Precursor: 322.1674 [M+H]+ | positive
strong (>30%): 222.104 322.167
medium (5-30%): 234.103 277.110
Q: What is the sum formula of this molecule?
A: C18H19N5O
Q: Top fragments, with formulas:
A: 277.110 C16H13N4O+, 234.103 C15H12N3+, 222.104 C14H12N3+
Q: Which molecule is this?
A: 3-ethyl-1-{[1-phenyl-3-(pyridin-4-yl)-1H-pyrazol-4-yl]methyl}urea
Q: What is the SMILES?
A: c1cccc(-n2cc(CNC(=O)NCC)c(-c3ccncc3)n2)c1
Q: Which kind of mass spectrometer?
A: Bruker timsTOF Pro 2
Q: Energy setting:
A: 20 eV
Q: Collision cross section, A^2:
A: 184.8
